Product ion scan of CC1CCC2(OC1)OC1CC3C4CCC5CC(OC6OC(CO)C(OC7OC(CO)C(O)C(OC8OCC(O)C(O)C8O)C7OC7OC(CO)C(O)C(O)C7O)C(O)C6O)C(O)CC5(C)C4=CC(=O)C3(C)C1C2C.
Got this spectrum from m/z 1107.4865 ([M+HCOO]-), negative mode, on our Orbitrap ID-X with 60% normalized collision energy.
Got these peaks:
71.0135, 961 [C3H3O2-]
85.0291, 814 [C4H5O2-]
97.0295, 364 [C5H5O2-]
101.0240, 999 [C4H5O3-]
113.0240, 762 [C5H5O3-]
